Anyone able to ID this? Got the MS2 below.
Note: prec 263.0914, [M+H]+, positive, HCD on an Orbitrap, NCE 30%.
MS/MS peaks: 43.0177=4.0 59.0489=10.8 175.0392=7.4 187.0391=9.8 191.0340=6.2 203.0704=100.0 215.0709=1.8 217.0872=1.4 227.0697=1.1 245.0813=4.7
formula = C14H14O5
rdbe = 8
name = Khellactone
smiles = CC1(C)Oc2ccc3ccc(=O)oc3c2C(O)C1O
